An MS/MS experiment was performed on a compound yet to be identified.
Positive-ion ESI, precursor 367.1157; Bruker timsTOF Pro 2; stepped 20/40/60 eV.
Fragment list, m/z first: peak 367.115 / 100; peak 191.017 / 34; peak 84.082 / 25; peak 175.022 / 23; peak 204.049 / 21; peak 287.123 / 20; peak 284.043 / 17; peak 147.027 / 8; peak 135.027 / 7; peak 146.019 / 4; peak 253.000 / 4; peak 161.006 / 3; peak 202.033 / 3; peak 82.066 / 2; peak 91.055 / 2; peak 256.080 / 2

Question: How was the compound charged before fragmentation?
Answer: [M+H]+
Question: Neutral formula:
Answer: C17H22N2O3S2
Question: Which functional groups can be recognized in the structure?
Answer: amide, secondary amine, benzene ring, piperidine, thiophene
Question: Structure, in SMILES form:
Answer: CN(C(=O)c1sc2ccccc2c1CS(C)(=O)=O)C1CCNCC1
